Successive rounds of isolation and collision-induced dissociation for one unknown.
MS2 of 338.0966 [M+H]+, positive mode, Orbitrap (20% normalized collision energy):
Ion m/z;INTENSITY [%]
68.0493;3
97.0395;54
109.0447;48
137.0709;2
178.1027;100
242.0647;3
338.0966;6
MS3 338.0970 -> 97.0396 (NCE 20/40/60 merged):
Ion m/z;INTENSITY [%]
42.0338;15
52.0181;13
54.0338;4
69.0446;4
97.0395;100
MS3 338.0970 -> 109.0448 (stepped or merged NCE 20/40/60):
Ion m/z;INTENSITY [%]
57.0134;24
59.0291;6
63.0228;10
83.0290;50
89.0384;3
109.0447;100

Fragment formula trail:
C15H17FN3O3S+ -(C11H12FNO2S)-> C4H5N2O+
C15H17FN3O3S+ -(C8H11N3O3S)-> C7H6F+
Question: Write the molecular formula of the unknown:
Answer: C15H16FN3O3S
Question: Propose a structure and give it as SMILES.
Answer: O=S(=O)(Cc1cccc(F)c1)N1CCC(Oc2cccnn2)C1
